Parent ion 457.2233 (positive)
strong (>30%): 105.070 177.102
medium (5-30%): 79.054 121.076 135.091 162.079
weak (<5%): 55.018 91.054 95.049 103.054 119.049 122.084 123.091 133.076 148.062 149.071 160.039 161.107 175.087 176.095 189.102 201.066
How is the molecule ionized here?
[M+H]+
Formulas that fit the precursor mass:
C27H28N4O3 (-0.3 ppm), C18H38FN4O2PS2 (+0.5 ppm), C24H37FO3S2 (-1.7 ppm), C24H29FN4O4 (-2.8 ppm); 81 CHNOPSFCl formulas within 5 ppm
Which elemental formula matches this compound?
C27H28N4O3
Major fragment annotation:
189.102 C11H13N2O+; 177.102 C10H13N2O+; 162.079 C9H10N2O+; 135.091 C8H11N2+; 121.076 C7H9N2+; 105.070 C8H9+; 103.054 C8H7+; 79.054 C6H7+
What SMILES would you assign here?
Cc1ccc(CNC(=O)c2cccc(CNC(=O)Nc3ccc4c(c3)CCC(=O)N4C)c2)cc1
Instrument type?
Orbitrap ID-X
Which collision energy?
NCE 60%
